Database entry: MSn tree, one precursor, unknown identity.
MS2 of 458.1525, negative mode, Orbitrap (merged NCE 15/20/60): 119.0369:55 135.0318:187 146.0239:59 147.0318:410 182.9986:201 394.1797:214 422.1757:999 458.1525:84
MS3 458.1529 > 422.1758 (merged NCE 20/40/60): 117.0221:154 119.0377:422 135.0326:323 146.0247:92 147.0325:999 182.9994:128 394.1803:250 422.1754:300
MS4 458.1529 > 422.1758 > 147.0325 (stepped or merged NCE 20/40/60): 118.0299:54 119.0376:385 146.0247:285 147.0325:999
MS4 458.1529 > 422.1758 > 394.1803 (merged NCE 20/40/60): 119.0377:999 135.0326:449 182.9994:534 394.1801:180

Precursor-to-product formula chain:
C20H29ClN3O5S- -(ClH)-> C20H28N3O5S- -(C12H23N2O3S)-> C8H5NO2-
C20H29ClN3O5S- -(ClH)-> C20H28N3O5S- -(CO)-> C19H28N3O4S-
{"adduct": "[M+Cl]-", "formula": "C20H29N3O5S", "smiles": "CCCN(CCC)C(=O)C1CCN(S(=O)(=O)c2ccc3c(c2)NC(=O)CO3)CC1"}
